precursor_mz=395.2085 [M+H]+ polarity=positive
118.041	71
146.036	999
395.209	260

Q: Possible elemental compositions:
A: C15H31F4N2O3P (+1.0 ppm), C22H26N4O3 (+1.9 ppm), C20H31N2O4P (-2.3 ppm), C20H23FN8 (-4.4 ppm), C15H23FN10O2 (+5.8 ppm); 72 CHNOPSFCl formulas within 10 ppm
Q: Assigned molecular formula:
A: C22H26N4O3
Q: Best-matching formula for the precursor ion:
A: C22H27N4O3+
Q: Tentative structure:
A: COc1cc(CCC2CCN(C(=O)c3cnn4cccnc34)CC2)cc(OC)c1
Q: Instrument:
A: Bruker timsTOF Pro 2
Q: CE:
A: stepped 20/40/60 eV
Q: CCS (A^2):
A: 196.2
